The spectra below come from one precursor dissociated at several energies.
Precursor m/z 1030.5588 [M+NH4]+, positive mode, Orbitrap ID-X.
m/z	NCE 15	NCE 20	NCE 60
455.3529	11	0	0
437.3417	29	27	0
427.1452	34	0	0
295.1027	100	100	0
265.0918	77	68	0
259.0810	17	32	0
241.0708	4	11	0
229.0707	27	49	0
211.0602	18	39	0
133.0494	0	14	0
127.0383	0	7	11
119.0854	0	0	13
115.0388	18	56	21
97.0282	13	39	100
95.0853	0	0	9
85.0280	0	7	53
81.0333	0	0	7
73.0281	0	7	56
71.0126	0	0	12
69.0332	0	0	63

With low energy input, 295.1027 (C11H19O9+) is the prominent product ion; with high energy input, 97.0282 (C5H5O2+) is.
1. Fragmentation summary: 455.3529 C30H47O3+; 437.3417 C30H45O2+; 295.1027 C11H19O9+; 265.0918 C10H17O8+; 259.0810 C11H15O7+; 229.0707 C10H13O6+; 133.0494 C5H9O4+; 127.0383 C6H7O3+
2. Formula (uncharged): C51H80O20
3. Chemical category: Lipids and lipid-like molecules > Prenol lipids > Terpene glycosides
4. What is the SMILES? C=C1CCC2(C(=O)O)CCC3(C)C(=CCC4C5(C)CCC(OC6OC(COC7OCC(O)C(OC8OCC(O)C(O)C8O)C7O)C(OC7OCC(O)C(O)C7O)C(O)C6O)C(C)(C)C5CCC43C)C2C1C
